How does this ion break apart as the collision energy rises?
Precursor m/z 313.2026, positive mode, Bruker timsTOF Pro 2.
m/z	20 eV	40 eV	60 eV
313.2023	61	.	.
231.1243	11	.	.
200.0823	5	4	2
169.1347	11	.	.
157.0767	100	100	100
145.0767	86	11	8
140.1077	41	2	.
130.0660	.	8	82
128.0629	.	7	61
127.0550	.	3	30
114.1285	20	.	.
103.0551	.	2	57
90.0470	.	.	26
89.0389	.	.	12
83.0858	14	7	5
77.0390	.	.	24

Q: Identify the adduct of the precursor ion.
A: [M+H]+
Q: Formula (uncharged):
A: C18H24N4O
Q: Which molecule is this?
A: 3-cyclohexyl-3-methyl-1-{[4-(1H-pyrazol-1-yl)phenyl]methyl}urea
Q: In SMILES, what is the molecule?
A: CN(C(=O)NCc1ccc(-n2cccn2)cc1)C1CCCCC1
